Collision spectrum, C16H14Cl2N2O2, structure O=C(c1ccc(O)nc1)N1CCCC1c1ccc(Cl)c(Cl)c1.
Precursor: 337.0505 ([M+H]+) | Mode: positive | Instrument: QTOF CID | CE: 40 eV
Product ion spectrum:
above 30% of base peak: [122.0245 [C6H4NO2+], 124.0400 [C6H6NO2+], 214.0192 [C10H10Cl2N+]]
5-30%: [70.0299 [C3H4NO+], 78.0349 [C5H4N+], 95.0372, 96.0444 [C5H6NO+], 106.0290 [C6H4NO+], 129.0704 [C10H9+], 151.0510 [C7H7N2O2+], 158.9768 [C7H5Cl2+], 162.0248 [C10H7Cl+], 163.0311 [C10H8Cl+], 164.0397 [C10H9Cl+], 199.0086 [C10H9Cl2+], 337.0496 [C16H15Cl2N2O2+]]
Ion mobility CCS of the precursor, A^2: 174.9
